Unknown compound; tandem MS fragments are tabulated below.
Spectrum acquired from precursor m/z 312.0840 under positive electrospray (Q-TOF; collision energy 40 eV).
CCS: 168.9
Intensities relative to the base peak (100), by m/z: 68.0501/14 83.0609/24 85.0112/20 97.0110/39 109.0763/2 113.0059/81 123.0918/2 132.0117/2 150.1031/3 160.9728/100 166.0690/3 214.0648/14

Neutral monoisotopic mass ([M+H]+): 312.0840 - 1.0073 = 311.0767 Da
Taking C13H17N3O2S2 from the 58 candidates at 10 ppm (+1.6 ppm error, RDBE 7).
Assigned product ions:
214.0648 C8H12N3O2S+, loss of C5H6S
160.9728 C5H5O2S2+, loss of C8H13N3
97.0110 C5H5S+, loss of C8H13N3O2S
85.0112 C4H5S+, loss of C9H13N3O2S
83.0609 C4H7N2+, loss of C9H11NO2S2
The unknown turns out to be 4-methyl-1-{1-[(4-methylthiophen-2-yl)sulfonyl]pyrrolidin-3-yl}-1H-pyrazole; its formula is C13H17N3O2S2 and its SMILES is Cc1csc(S(=O)(=O)N2CCC(n3cc(C)cn3)C2)c1.
